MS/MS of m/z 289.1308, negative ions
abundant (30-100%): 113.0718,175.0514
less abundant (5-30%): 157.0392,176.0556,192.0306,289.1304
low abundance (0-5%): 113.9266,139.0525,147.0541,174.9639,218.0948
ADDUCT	[M-H]-
NEUTRAL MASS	290.1379
FORMULA	C14H18N4O3
RDBE	8
SMILES	NC(=O)c1cccc(CNC(=O)N2CCNC(=O)CC2)c1
NAME	N-[(3-carbamoylphenyl)methyl]-5-oxo-1,4-diazepane-1-carboxamide
INSTRUMENT	Bruker timsTOF Pro 2
COLLISION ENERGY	20 eV
CCS	166.4
